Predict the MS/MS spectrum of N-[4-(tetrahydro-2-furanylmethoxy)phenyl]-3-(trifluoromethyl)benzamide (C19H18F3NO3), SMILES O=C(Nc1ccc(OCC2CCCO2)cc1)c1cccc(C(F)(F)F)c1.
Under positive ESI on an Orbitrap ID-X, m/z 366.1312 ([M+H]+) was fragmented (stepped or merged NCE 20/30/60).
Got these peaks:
Product m/z | RelativeIntensity
41.039 | 2
43.018 | 26
55.054 | 4
57.033 | 4
57.070 | 24
65.038 | 3
67.054 | 41
85.064 | 100
99.026 | 3
126.037 | 12
145.026 | 4
173.021 | 57
282.074 | 40
320.089 | 3
348.120 | 4
366.131 | 58
